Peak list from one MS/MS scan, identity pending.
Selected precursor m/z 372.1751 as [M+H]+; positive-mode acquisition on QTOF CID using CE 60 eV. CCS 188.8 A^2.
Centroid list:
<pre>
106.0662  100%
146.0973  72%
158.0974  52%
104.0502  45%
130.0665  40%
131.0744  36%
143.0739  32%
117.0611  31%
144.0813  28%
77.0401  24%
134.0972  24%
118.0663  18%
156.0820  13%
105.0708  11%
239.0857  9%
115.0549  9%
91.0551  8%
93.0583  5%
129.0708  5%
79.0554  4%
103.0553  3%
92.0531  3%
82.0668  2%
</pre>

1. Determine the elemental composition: C20H25N3O2S
2. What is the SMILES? N(CC1CCN(c2ccccc2)C1)S(=O)(=O)N1CCc2ccccc2C1
